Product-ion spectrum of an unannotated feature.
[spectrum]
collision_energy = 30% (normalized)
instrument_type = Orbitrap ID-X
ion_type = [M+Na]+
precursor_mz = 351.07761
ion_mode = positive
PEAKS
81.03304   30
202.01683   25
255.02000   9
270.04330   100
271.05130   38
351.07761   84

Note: [M+Na]+ assumed; M = 351.07761 - 22.9892 = 328.0884 Da.
Q: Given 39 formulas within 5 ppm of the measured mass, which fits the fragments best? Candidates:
C15H10F2N6O -0.1 ppm, 100%
C17H16N2O3S +0.7 ppm, 100%
C12H19F2O6P -1.0 ppm, 100%
Fragment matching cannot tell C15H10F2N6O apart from C17H16N2O3S; the correct formula is C17H16N2O3S (+0.7 ppm, RDBE 11).
Assign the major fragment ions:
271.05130 C12H12N2NaO2S+, loss of C5H4O
270.04330 C12H11N2NaO2S+, loss of C5H5O
255.02000 C11H8N2NaO2S+, loss of C6H8O
202.01683 C8H7N2NaOS+, loss of C9H9O2
81.03304 C5H5O+, loss of C12H11N2NaO2S
Observed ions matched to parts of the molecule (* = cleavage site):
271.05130 *N(C(=O)C1CC1)c1nc2c(OC)cccc2s1
270.04330 *N(C(=O)C1CC1)c1nc2c(OC)cccc2s1
255.02000 *Oc1cccc2sc(N(*)C(=O)C3CC3)nc12
202.01683 *N(*)c1nc2c(OC)cccc2s1
The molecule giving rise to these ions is COc1cccc2sc(N(Cc3ccco3)C(=O)C3CC3)nc12 (C17H16N2O3S).
